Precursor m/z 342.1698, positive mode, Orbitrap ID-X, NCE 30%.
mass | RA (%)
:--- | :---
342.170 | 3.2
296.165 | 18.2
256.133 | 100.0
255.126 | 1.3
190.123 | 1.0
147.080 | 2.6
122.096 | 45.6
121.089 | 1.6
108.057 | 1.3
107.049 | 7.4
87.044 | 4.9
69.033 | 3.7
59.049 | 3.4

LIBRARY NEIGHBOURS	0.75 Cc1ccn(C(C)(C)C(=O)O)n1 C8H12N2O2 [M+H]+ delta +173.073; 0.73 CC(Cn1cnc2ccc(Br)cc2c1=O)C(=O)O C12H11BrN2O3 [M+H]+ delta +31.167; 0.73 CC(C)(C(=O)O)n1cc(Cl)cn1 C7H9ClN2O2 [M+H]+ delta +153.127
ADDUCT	[M+H]+
CANDIDATE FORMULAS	C20H23NO4 (-0.5 ppm), C12H25ClFN5O3 (-1.4 ppm), C15H24ClN5O2 (+2.0 ppm), C14H32NO2PS2 (+3.9 ppm), C21H19N5 (-4.5 ppm); 22 CHNOPSFCl formulas within 5 ppm
FORMULA	C20H23NO4
FRAGMENTS	296.165 C19H22NO2+, 256.133 C16H18NO2+, 122.096 C8H12N+
DIAGNOSTIC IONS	107.049 = hydroxybenzyl
RDBE	10
NAME	Efaproxiral
SMILES	Cc1cc(C)cc(NC(=O)Cc2ccc(OC(C)(C)C(=O)O)cc2)c1
